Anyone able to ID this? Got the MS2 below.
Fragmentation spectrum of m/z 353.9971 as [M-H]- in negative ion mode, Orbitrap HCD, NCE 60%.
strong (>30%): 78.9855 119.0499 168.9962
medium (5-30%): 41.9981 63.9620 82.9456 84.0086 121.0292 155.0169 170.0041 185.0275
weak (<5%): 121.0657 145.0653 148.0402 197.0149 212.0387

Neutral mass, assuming [M-H]-: 353.9971 + 1.0073 = 355.0044 Da.
Candidate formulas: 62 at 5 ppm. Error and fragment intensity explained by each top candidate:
C11H15ClNO6PS -0.7 ppm, 100%
C10H11ClFN3O6S +0.7 ppm, 97%
C12H15Cl2NO5S -1.2 ppm, 100%
Rather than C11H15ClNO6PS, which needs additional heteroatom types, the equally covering C12H15Cl2NO5S is selected (-1.2 ppm, RDBE 5).
Which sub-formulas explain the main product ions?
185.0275 C8H9O3S-, loss of C4H5Cl2NO2
168.9962 C7H5O3S-, loss of C5H9Cl2NO2
155.0169 C7H7O2S-, loss of C5H7Cl2NO3
119.0499 C8H7O-, loss of C4H7Cl2NO4S
84.0086 C3H2NO2-, loss of C9H12Cl2O3S
82.9456 CHCl2-, loss of C11H13NO5S
78.9855 CH3O2S-, loss of C11H11Cl2NO3
63.9620 O2S-, loss of C12H14Cl2NO3
41.9981 CNO-, loss of C11H14Cl2O4S; cyanate
Fragment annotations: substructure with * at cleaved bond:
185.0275 *C(O)c1ccc(S(C)(=O)=O)cc1
168.9962 *C(O)c1ccc(S(*)(=O)=O)cc1
155.0169 *c1ccc(S(C)(=O)=O)cc1
84.0086 *C(=O)NC(*)CO
Solution: thiamphenicol (C12H15Cl2NO5S), SMILES CS(=O)(=O)c1ccc(C(O)C(CO)NC(=O)C(Cl)Cl)cc1.
Name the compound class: Benzenesulfonyl compounds
